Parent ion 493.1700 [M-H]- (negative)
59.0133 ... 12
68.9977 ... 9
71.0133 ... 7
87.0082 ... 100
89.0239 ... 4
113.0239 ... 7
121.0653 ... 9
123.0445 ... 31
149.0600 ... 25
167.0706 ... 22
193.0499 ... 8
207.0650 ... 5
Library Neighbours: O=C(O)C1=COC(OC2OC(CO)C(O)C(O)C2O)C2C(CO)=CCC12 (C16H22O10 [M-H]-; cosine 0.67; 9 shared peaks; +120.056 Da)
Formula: C24H30O11
Class: Lipids and lipid-like molecules > Prenol lipids
Smiles: CC1C(=O)CC2C(C(=O)OCCc3ccc(O)cc3)=COC(OC3OC(CO)C(O)C(O)C3O)C12
Name: Syringopicroside
Reported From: Syringa reticulata
Instrument: Orbitrap ID-X
Collision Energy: NCE 60
